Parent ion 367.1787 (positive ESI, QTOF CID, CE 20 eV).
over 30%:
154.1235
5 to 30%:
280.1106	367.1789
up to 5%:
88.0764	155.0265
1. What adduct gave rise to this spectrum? [M+H]+
2. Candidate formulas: C19H27ClN2O3 (+1.1 ppm), C15H28FN2O5P (-1.5 ppm), C14H27FN4O4S (-6.2 ppm), C12H21F3N8O2 (-6.9 ppm), C16H31ClN2O3S (-8.1 ppm); 66 CHNOPSFCl formulas within 10 ppm
3. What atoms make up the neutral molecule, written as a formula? C19H27ClN2O3
4. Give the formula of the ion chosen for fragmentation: C19H28ClN2O3+
5. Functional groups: amide; methoxy; tertiary amine; benzene ring; morpholine; aryl chloride
6. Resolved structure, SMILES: COc1cccc(Cl)c1CNC(=O)CC1(N2CCOCC2)CCCC1
